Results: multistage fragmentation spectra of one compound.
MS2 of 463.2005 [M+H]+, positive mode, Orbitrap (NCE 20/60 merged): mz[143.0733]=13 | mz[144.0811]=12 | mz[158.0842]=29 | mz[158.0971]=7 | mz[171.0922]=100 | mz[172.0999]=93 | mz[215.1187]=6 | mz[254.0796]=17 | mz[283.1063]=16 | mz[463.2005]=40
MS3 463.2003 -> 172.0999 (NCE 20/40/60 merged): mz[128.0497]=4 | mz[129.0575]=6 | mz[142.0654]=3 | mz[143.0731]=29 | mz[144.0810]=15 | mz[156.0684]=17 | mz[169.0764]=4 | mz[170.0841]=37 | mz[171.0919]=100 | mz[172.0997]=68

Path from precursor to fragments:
C25H27F4N2O2+ -(C14H15F4O2)-> C11H12N2+
Neutral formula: C25H26F4N2O2
Structure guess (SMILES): Cc1ccc2c(NCC(O)(CC(C)(C)c3cc(F)cc4c3OCC4)C(F)(F)F)cccc2n1
Name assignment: Mapracorat
